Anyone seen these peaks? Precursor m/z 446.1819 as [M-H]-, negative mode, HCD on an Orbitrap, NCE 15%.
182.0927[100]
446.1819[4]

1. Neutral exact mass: 447.1907
2. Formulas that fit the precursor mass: C16H35ClN3O7P (-2.1 ppm), C17H38NO6PS2 (+3.0 ppm), C27H27ClFN3 (+3.2 ppm), C24H25N5O4 (-3.3 ppm), C17H39ClN3O2PS2 (-4.0 ppm); 78 CHNOPSFCl formulas within 5 ppm
3. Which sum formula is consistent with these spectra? C24H25N5O4
4. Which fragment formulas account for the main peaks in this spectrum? 182.0927 C8H12N3O2-
5. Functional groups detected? amide, imide, urea, benzene ring, piperidine
6. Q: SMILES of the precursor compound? CN1C(=O)NC2(CCN(C(=O)Nc3cccc(C(=O)N4CCc5ccccc54)c3)CC2)C1=O
